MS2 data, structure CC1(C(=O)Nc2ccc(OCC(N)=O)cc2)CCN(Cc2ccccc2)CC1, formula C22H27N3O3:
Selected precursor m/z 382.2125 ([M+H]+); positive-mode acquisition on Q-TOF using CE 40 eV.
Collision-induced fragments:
[91.0549,1000] [96.0816,192] [98.0974,135] [126.0924,76] [275.1399,61] [382.2134,58] [188.1441,52] [216.1393,30]
CCS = 209.6
